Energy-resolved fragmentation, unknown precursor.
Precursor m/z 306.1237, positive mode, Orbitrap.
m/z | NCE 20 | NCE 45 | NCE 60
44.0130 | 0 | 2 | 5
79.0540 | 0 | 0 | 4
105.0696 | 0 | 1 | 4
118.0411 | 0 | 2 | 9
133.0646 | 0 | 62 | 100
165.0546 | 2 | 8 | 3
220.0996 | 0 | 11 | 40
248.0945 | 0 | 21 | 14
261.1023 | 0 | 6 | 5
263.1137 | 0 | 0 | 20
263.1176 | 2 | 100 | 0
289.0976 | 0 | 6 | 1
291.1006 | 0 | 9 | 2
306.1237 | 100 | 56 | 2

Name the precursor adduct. [M+H]+. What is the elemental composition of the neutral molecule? C18H15N3O2. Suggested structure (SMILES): c1cc(-c2ccnc(-c3ccc(C(N)=O)cc3)n2)ccc1OC.
